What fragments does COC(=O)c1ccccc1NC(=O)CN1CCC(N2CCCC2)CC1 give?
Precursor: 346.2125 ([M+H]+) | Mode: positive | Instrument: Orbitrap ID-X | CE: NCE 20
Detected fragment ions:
> 346.2119[999]
> 275.1389[122]
> 96.0805[62]
> 167.1542[25]
